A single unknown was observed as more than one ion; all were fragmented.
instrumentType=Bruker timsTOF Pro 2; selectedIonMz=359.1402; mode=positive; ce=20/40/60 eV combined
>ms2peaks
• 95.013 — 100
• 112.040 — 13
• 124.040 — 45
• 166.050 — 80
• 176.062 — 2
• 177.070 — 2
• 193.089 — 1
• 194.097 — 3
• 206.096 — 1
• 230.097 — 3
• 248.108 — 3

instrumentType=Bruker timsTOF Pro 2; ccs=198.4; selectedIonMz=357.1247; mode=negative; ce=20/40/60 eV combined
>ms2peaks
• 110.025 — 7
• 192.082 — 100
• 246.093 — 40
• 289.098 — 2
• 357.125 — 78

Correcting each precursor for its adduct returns 358.1329 from 359.1402 as [M+H]+, 358.1320 from 357.1247 as [M-H]-.
{"formula": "C22H18N2O3", "fragments": "from the [M-H]- precursor, 246.093 C17H12NO-; 192.082 C14H10N-; 110.025 C5H4NO2-", "smiles": "O=C(CCNC(=O)c1ccco1)Nc1cccc(C#Cc2ccccc2)c1"}
